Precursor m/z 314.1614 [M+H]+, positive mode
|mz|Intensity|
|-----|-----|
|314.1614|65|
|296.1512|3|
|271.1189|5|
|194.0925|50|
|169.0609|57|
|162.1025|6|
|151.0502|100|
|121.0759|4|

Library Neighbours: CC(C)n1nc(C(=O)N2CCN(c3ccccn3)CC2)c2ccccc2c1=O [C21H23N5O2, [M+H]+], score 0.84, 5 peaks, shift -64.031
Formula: C16H19N5O2
Groups: amide; pyridine; piperazine; pyrazole
Smiles: O=C(c1cc2n(n1)CCCO2)N1CCN(c2ccccn2)CC1
Instrument: Orbitrap ID-X
Collision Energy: NCE 30%
